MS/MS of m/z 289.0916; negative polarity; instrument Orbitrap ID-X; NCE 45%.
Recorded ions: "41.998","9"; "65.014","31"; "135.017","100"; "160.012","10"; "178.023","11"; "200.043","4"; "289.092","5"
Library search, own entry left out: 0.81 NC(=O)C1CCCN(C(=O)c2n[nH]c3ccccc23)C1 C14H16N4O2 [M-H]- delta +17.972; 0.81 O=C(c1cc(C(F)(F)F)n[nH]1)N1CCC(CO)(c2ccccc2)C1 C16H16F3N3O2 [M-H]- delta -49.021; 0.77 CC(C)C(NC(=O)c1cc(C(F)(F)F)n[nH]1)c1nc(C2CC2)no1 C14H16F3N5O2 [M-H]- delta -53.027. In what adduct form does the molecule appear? [M-H]-. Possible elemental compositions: C13H19FO4S (+0.2 ppm), C11H13F3N4O2 (-0.6 ppm), C8H20ClFN4O2S (+3.2 ppm), C7H20FN4O3PS (+3.8 ppm); 20 CHNOPSFCl formulas within 5 ppm. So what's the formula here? C11H13F3N4O2. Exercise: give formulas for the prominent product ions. 178.023 C5H3F3N3O-, 160.012 C5HF3N3-, 135.017 C4H2F3N2-, 65.014 C3HN2-, 41.998 CNO-. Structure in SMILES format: NC(=O)C1CCCN(C(=O)c2cc(C(F)(F)F)[nH]n2)C1. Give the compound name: 1-[3-(trifluoromethyl)-1H-pyrazole-5-carbonyl]piperidine-3-carboxamide.
